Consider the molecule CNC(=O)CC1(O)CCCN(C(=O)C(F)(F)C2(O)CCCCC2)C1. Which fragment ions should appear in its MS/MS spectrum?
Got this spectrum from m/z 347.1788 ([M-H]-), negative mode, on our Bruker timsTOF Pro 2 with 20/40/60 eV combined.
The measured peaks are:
+++, 30-100%: 176.053 [C7H8F2NO2-]
++, 5-30%: 96.046 [C5H6NO-]	108.045 [C6H6NO-]	136.040 [C7H6NO2-]	231.095 [C10H13F2N2O2-]	249.106 [C10H15F2N2O3-]	274.127 [C13H18F2NO3-]	347.179 [C16H25F2N2O4-]
Ion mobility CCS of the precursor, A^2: 175.1
